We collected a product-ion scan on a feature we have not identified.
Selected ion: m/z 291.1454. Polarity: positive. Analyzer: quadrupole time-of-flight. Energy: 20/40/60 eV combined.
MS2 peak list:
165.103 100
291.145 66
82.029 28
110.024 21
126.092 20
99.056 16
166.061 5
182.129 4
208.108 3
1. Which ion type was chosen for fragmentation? [M+H]+
2. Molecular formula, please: C14H18N4O3
3. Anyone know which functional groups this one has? amide
4. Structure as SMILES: Cc1nnc(CC2CCC(NC(=O)c3conc3C)C2)o1
